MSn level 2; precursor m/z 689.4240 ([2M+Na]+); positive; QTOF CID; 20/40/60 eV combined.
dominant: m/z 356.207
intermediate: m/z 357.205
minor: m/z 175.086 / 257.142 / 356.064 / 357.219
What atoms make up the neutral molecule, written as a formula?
C17H27N5O2
Structure, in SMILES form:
CC1CN(C(=O)CN2CCC(c3nnc4n3CCC4)CC2)CCO1
